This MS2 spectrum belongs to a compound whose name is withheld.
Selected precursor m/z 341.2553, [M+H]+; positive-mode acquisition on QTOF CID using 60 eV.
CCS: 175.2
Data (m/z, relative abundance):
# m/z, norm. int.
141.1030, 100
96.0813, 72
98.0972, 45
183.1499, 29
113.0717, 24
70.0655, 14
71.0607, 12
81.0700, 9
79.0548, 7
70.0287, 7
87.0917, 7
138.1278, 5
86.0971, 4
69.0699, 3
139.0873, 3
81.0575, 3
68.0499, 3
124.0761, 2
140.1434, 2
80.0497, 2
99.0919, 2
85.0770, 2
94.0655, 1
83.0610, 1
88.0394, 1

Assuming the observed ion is [M+H]+, M is 341.2553 - 1.0073 = 340.2480 Da.
Taking C17H32N4O3 from the 13 candidates at 10 ppm (+1.7 ppm error, RDBE 4).
Explained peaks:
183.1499 C10H19N2O+, loss of C7H14N2O2
141.1030 C7H13N2O+, loss of C10H20N2O2
113.0717 C5H9N2O+, loss of C12H24N2O2
98.0972 C6H12N+, loss of C11H21N3O3
96.0813 C6H10N+, loss of C11H23N3O3
81.0700 C6H9+, loss of C11H24N4O3
79.0548 C6H7+, loss of C11H26N4O3
71.0607 C3H7N2+, loss of C14H26N2O3
70.0655 C4H8N+, loss of C13H25N3O3
Interpreted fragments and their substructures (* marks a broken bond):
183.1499 *C(=O)NCC1CCCN(C(C)C)C1
141.1030 *C(=O)NCC1CCCN(*)C1
96.0813 *CC1CCCN(*)C1
In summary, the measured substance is CCOC(=O)N1CCN(C(=O)NCC2CCCN(C(C)C)C2)CC1, of composition C17H32N4O3.
